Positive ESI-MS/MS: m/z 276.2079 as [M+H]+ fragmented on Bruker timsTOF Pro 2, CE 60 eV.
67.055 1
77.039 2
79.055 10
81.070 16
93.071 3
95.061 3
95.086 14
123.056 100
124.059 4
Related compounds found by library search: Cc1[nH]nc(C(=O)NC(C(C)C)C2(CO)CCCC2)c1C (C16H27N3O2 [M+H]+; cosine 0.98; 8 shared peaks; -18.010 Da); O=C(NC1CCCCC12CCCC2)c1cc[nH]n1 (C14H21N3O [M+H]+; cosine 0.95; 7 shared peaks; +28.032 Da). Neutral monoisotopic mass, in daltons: 275.1998. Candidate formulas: C13H26FN3O2 (-1.0 ppm), C14H30NO2P (-2.9 ppm), C16H25N3O (+3.1 ppm), C15H30ClNO (-3.5 ppm), C9H22FN9 (+8.7 ppm); 6 CHNOPSFCl formulas within 10 ppm. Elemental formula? C16H25N3O. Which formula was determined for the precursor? C16H26N3O+. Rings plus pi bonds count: 6. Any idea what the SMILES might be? Cc1[nH]nc(C(=O)NC2CCCCC23CCCC3)c1C.
